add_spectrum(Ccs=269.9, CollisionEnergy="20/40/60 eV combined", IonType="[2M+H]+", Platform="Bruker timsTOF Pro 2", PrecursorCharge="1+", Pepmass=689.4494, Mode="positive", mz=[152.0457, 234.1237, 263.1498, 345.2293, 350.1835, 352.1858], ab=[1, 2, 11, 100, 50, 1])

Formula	C19H28N4O2
Precursor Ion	C38H57N8O4+
Smiles	O=C(Cn1cc(C(=O)N2CC3CCCC3C2)cn1)NC1CCCCC1
